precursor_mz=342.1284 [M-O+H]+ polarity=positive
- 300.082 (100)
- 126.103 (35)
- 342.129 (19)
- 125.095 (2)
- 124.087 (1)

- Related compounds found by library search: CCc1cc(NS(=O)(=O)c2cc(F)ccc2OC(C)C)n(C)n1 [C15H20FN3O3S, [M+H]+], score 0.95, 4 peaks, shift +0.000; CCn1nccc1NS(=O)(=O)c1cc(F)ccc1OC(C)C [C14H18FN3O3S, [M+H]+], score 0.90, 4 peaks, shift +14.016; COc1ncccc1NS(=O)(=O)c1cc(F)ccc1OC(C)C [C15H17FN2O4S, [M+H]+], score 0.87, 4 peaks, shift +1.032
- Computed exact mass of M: 357.1147
- Candidate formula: C18H19N3O3S
- Assign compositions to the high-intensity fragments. 300.082 C15H14N3O2S+
- Functional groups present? amide, phenol, benzene ring, pyrrolidine, thiazole
- Report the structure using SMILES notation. s1cc(C2CC2)nc1NC(=O)C1CCCN1C(=O)c1ccccc1O
- MS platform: Bruker timsTOF Pro 2
- CE: 20 eV
- CCS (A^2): 176.5
